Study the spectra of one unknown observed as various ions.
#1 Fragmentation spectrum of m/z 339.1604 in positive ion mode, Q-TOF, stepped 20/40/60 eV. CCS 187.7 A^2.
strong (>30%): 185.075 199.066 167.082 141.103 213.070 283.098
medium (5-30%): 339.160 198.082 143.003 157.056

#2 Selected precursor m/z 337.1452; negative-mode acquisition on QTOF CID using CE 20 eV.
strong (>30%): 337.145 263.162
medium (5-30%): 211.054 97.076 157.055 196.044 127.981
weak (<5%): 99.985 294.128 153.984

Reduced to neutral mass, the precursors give 338.1531 from 339.1604 as [M+H]+; 338.1525 from 337.1452 as [M-H]-.
{"formula": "C14H22N6O2S", "fragments": "from the [M-H]- precursor, 211.054 C9H11N2O2S-; 196.044 C9H10NO2S-; 157.055 C5H9N4S-; 97.076 C5H9N2-", "smiles": "CC(C)Cn1nnnc1SCC(=O)Nc1cc(C(C)(C)C)no1"}
